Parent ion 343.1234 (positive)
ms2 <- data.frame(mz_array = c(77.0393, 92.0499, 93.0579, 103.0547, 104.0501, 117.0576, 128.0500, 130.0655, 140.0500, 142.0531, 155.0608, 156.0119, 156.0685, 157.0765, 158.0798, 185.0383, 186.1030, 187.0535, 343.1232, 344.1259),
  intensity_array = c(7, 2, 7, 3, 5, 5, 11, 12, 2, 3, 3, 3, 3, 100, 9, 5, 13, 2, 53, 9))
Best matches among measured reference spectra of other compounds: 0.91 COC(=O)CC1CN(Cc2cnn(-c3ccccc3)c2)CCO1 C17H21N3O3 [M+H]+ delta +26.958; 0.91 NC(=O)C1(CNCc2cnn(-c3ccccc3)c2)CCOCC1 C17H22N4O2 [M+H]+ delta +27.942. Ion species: [M+H]+. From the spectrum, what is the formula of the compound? C17H18N4O2S. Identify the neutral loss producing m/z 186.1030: C6H7NO2S. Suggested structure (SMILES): Cc1ccncc1S(=O)(=O)N(C)Cc1cnn(-c2ccccc2)c1. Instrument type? Bruker timsTOF Pro 2. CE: 20/40/60 eV combined.
